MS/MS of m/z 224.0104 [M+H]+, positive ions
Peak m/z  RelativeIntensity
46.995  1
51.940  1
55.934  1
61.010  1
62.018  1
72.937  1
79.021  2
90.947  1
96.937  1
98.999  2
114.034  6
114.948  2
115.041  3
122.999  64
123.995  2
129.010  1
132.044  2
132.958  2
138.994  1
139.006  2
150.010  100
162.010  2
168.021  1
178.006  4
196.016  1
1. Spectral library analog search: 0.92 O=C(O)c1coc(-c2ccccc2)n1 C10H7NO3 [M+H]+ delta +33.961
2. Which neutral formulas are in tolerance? C8H2FN3O4 (+0.9 ppm), C8H8ClF2NS (-1.3 ppm), C6H4F3N3OS (+1.8 ppm), C10H6ClNO3 (-2.2 ppm); 7 CHNOPSFCl formulas within 5 ppm
3. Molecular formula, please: C10H6ClNO3
4. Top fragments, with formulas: 178.006 C9H5ClNO+, 150.010 C8H5ClN+, 114.034 C8H4N+
5. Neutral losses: CH2O2 (formic acid (or H2O + CO)) to 178.006
6. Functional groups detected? carboxylic acid; benzene ring; aryl chloride
7. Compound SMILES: O=C(O)c1coc(-c2ccccc2Cl)n1
8. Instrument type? Orbitrap ID-X
9. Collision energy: 60% (normalized)
